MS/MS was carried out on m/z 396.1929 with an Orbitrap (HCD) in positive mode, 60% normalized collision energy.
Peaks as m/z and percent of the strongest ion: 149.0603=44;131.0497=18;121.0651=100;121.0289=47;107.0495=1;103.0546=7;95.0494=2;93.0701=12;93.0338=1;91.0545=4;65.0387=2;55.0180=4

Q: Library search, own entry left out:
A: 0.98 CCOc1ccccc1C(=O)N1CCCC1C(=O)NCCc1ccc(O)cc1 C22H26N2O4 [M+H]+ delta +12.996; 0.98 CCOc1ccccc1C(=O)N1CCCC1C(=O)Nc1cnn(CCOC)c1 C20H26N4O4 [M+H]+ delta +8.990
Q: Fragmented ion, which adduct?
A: [M+H]+
Q: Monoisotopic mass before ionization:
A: 395.1845
Q: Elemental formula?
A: C22H25N3O4
Q: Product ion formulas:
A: 149.0603 C9H9O2+, 121.0651 C8H9O+, 121.0289 C7H5O2+
Q: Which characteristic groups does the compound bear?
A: amide; benzene ring; pyrrolidine
Q: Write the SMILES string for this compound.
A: CCOc1ccccc1C(=O)N1CCCC1C(=O)Nc1cccc(C(=O)NC)c1
